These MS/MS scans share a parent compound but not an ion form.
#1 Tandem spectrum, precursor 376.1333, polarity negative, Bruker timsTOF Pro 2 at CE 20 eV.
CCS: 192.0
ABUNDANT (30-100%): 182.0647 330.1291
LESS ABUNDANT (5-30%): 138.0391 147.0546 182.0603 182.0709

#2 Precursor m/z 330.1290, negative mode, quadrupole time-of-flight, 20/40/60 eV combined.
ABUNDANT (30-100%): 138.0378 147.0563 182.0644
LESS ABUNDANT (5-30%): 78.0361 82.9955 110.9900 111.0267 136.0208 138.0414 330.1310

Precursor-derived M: 331.1351 from 376.1333 as [M+HCOO]-, 331.1363 from 330.1290 as [M-H]-.
FORMULA	C17H21N3O2S
FRAGMENTS	from the [M-H]- precursor, 182.0644 C9H12NOS-; 147.0563 C8H7N2O-; 138.0378 C7H8NS-; 111.0267 C6H7S-; 78.0361 C5H4N-
SMILES	CC1CN(C(=O)NC(C)c2ccncc2)CC(c2ccsc2)O1
